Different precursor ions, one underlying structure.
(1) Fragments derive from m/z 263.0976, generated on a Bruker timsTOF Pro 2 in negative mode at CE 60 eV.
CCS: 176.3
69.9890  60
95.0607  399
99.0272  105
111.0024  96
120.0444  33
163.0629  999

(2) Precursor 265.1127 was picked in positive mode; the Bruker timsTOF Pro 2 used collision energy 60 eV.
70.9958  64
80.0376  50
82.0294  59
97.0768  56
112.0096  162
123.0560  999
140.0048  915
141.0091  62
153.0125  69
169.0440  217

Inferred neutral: 264.1049 from 263.0976 as [M-H]-; 264.1054 from 265.1127 as [M+H]+
FORMULA	C12H16N4OS
FRAGMENTS	from the [M-H]- precursor, 111.0024 C4H3N2S-; 95.0607 C5H7N2-
SMILES	CCCc1csc(NC(=O)c2cc(C)nn2C)n1
